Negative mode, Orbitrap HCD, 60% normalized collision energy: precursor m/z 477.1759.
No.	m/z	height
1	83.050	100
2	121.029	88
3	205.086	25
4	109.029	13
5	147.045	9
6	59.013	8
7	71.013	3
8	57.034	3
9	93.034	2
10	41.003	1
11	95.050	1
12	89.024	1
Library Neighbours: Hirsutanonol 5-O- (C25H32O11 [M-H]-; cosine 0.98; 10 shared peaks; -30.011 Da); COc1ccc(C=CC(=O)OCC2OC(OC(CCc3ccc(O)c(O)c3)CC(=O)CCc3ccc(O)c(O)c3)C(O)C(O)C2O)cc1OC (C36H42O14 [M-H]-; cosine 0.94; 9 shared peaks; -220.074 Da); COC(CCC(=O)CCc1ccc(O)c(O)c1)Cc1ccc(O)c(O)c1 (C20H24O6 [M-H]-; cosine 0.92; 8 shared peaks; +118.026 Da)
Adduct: [M-H]-
Neutral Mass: 478.1839
Formula: C24H30O10
Diagnostic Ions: 59.013 = acetate or sugar cross-ring ion
Class: Phenylpropanoids and polyketides > Diarylheptanoids > Linear diarylheptanoids
Groups: ketone; phenol; alcohol; glycoside; benzene ring
Smiles: O=C(CCc1ccc(O)c(O)c1)CC(CCc1ccc(O)c(O)c1)OC1OCC(O)C(O)C1O
Name: Oregonin
Reported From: Alnus hirsuta, Alnus japonica, Alnus serrulatoides, among others
